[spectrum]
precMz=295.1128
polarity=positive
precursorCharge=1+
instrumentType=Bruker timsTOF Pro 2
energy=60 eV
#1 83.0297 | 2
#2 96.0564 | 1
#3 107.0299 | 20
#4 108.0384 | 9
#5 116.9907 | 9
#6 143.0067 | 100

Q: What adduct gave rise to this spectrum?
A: [M+H]+
Q: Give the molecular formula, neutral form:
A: C14H16ClFN4
Q: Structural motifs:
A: tertiary amine, benzene ring, piperidine, aryl fluoride, aryl chloride
Q: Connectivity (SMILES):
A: Fc1cc(Cl)ccc1CN1CCC(c2nnc[nH]2)CC1
